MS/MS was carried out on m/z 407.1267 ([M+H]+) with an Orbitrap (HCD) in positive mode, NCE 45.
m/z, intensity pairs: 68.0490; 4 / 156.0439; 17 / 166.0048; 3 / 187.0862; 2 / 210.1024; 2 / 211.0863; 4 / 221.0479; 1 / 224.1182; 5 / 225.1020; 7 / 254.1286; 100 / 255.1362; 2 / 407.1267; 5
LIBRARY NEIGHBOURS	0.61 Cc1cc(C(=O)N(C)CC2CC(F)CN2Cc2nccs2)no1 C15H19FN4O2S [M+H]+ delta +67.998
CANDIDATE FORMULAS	C22H19ClN4O2 (-0.6 ppm), C15H19ClN10S (-2.3 ppm), C12H27N2O9PS (+4.8 ppm); 94 CHNOPSFCl formulas within 5 ppm
FORMULA	C22H19ClN4O2
SMILES	CN(C(=O)c1ccc2ncccc2c1)C1CN(Cc2noc3ccc(Cl)cc23)C1
